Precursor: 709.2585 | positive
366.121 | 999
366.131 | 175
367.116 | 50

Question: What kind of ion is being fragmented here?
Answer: [2M+Na]+
Question: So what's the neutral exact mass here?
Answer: 343.1332
Question: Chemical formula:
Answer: C18H18FN3O3
Question: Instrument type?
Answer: Bruker timsTOF Pro 2
Question: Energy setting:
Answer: stepped 20/40/60 eV
Question: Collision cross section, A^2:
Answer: 241.8
